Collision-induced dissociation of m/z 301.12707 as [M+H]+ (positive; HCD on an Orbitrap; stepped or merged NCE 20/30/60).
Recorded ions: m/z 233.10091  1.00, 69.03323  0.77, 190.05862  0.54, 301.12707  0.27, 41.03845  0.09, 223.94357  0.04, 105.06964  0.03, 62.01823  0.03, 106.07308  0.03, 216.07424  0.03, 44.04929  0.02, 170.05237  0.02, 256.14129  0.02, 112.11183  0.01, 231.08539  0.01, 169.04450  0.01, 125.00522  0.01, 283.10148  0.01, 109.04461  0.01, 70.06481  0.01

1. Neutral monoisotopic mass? 300.1198
2. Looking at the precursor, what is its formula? C13H16F3N4O+
3. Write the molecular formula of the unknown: C13H15F3N4O
4. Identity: 2-(4-cyclopropanecarbonylpiperazin-1-yl)-4-(trifluoromethyl)pyrimidine
5. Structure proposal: O=C(C1CC1)N1CCN(c2nccc(C(F)(F)F)n2)CC1
